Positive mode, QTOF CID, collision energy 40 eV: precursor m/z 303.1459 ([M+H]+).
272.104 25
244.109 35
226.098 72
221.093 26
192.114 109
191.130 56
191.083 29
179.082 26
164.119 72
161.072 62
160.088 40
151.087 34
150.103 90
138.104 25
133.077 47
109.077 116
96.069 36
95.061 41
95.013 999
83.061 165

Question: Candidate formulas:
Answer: C15H18N4O3 (+2.4 ppm), C12H25ClF2N2S (-2.9 ppm), C14H23ClN2O3 (-3.6 ppm), C14H22O7 (+6.9 ppm); 32 CHNOPSFCl formulas within 10 ppm
Question: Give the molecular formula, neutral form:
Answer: C15H18N4O3
Question: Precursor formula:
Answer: C15H19N4O3+
Question: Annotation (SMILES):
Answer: CN1C(=O)CCC(NC(=O)c2ccoc2)C1c1nccn1C
